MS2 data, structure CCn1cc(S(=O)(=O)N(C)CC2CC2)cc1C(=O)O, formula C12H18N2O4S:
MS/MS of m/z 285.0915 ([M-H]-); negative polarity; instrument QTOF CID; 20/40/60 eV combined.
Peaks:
strong: 213.071,128.989
medium: 81.022
weak: 241.101
CCS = 169.9
